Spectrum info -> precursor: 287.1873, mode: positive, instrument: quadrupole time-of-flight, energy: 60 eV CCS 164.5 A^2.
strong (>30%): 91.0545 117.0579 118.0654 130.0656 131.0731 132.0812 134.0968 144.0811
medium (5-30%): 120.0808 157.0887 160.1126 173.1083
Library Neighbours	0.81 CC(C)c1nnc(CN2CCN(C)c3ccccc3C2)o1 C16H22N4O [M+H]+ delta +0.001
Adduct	[M+H]+
Neutral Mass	286.1794
Formula	C16H22N4O
Fragments	144.0811 C10H10N+, 134.0968 C9H12N+, 132.0812 C9H10N+, 118.0654 C8H8N+, 91.0545 C7H7+
Diagnostic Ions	91.0545 = benzyl/tropylium
Smiles	CCC1CN(C)c2ccccc2CN1Cc1nnc(C)o1
